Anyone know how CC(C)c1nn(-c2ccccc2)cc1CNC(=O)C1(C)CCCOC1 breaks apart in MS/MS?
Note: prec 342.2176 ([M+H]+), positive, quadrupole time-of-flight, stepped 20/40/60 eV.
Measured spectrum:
│ m/z (Th) │ Abund │
│ 117.0586 │ 6 │
│ 128.0511 │ 6 │
│ 130.0662 │ 6 │
│ 157.0776 │ 14 │
│ 171.0927 │ 5 │
│ 187.1240 │ 19 │
│ 199.1243 │ 94 │
│ 342.2194 │ 100 │
